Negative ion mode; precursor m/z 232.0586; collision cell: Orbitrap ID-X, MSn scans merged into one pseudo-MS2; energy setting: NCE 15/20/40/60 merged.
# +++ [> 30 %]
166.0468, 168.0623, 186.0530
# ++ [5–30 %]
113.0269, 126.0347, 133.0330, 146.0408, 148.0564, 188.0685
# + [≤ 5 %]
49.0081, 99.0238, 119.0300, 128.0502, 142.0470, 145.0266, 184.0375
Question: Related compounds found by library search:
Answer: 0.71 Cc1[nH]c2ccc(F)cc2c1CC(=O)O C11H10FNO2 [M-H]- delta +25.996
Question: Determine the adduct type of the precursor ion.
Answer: [M-H]-
Question: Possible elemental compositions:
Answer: C8H15N3OS2 (+1.0 ppm), C8H7N7O2 (-1.1 ppm), C10H10F3NO2 (-2.1 ppm); 6 CHNOPSFCl formulas within 5 ppm
Question: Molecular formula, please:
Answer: C10H10F3NO2
Question: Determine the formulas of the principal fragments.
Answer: 188.0685 C9H9F3N-; 186.0530 C9H7F3N-; 168.0623 C9H8F2N-; 166.0468 C9H6F2N-; 126.0347 C9H4N-
Question: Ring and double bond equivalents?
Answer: 5
Question: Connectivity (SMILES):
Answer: CNC(C(=O)O)c1ccc(C(F)(F)F)cc1
